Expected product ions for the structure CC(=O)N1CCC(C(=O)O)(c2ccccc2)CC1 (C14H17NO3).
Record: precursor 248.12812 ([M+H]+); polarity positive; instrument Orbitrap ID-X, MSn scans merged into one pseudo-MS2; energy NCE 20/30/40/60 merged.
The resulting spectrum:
#m/e,Int.
42.03375,15
43.01778,17
56.04936,32
72.04427,25
78.04626,4
91.05407,17
102.04627,6
115.05411,5
128.06187,35
131.08538,23
143.08543,42
144.08065,5
160.11195,44
202.12249,100
206.11738,20
248.12778,25
